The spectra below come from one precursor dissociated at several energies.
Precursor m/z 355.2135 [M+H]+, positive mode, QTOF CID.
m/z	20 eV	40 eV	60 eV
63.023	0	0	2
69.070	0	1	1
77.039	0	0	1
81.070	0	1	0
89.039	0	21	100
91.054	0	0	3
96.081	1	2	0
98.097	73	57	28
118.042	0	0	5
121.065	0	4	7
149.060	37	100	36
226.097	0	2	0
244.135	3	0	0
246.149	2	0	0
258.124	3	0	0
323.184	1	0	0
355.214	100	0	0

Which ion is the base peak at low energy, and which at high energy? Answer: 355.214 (C20H27N4O2+) and 89.039 (C7H5+), respectively.
{"formula": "C20H26N4O2", "smiles": "COCc1ccc(C(=O)N(Cc2cncnc2)C2CCCNCC2)cc1"}
